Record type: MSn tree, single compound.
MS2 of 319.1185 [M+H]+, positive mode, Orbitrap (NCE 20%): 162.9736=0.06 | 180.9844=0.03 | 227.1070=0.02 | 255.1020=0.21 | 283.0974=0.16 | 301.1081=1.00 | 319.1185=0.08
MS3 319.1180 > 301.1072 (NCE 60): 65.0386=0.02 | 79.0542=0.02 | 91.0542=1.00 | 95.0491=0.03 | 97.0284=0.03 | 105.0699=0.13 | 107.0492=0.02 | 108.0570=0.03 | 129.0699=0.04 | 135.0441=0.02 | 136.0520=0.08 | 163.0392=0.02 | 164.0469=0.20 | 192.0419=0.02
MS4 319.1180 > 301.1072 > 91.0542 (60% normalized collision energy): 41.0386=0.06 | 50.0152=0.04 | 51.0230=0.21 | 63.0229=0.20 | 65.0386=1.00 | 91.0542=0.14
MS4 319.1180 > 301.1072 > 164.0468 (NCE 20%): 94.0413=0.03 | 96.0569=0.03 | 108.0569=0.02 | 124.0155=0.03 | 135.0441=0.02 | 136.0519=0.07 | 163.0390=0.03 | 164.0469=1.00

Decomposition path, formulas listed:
C17H19O6+ -(H2O)-> C17H17O5+ -(C10H10O5)-> C7H7+
C17H19O6+ -(H2O)-> C17H17O5+ -(C8H9O2)-> C9H8O3+
Question: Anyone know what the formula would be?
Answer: C17H18O6
Question: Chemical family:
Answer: Pyranones and derivatives
Question: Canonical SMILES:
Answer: O=c1cc(CCc2ccccc2)oc2c1C(O)C(O)C(O)C2O
Question: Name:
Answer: Agarotetrol
Question: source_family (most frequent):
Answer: Thymelaeaceae
